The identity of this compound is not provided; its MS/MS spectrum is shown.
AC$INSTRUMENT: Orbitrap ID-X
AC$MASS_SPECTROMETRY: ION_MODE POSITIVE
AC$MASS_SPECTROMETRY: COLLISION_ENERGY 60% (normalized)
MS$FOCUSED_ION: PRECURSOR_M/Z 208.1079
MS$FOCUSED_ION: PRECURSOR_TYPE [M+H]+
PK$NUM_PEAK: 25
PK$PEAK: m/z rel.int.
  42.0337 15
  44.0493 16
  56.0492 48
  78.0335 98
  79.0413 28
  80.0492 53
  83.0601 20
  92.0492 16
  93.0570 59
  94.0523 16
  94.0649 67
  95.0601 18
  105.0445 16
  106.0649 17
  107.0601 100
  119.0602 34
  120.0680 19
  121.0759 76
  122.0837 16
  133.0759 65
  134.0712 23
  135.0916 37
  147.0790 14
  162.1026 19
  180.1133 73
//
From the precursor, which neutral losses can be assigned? CO (carbon monoxide) to 180.1133. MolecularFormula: C10H13N3O2. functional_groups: carboxylic acid, secondary amine, aniline nitrogen, pyridine, piperazine. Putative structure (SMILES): O=C(O)c1cc(N2CCNCC2)ccn1. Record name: 4-(piperazin-1-yl)pyridine-2-carboxylic acid.
